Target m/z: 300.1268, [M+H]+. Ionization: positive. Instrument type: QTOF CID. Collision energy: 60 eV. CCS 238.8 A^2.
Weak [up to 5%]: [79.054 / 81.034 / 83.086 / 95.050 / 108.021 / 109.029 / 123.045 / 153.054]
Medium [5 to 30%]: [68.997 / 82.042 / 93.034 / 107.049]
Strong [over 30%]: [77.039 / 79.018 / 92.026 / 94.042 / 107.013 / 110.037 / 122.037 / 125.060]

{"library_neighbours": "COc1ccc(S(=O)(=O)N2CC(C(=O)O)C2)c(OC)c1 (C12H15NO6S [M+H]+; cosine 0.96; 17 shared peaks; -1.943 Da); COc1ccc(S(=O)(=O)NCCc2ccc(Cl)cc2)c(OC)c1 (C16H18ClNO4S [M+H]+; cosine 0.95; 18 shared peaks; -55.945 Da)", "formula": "C14H21NO4S", "fragments": "125.060 C7H9O2+, 122.037 C7H6O2+, 94.042 C6H6O+, 92.026 C6H4O+, 77.039 C6H5+", "diagnostic_ions": "77.039 = phenyl", "smiles": "COc1ccc(S(=O)(=O)NC2CCCCC2)c(OC)c1"}
